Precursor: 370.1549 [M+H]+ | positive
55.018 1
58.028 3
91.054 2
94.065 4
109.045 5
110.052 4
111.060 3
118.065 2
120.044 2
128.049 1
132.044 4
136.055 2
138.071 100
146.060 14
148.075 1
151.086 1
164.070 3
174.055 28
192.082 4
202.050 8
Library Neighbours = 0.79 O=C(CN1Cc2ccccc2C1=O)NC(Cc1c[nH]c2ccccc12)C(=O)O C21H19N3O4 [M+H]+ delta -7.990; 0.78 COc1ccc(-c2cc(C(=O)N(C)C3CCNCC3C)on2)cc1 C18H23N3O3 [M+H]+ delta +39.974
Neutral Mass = 369.1489
Formula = C20H20FN3O3
Fragments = 202.050 C11H8NO3+; 174.055 C10H8NO2+; 146.060 C9H8NO+; 138.071 C8H9FN+; 109.045 C7H6F+
Diagnostic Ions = 109.045 = fluorobenzyl
Smiles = C(=O)(NC)c1cccc(NC(=O)C2CC(=O)N(c3ccc(F)c(C)c3)C2)c1
Instrument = Orbitrap ID-X
Collision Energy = NCE 60
